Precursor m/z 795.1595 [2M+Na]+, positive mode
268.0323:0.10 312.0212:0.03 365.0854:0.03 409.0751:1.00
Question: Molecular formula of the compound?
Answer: C18H15FN4O3S
Question: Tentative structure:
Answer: O=C(O)C1CCCN1C(=O)c1nc(-c2cccs2)n(-c2ccc(F)cc2)n1
Question: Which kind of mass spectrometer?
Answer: Bruker timsTOF Pro 2
Question: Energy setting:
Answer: 60 eV
Question: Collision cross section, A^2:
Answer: 267.5
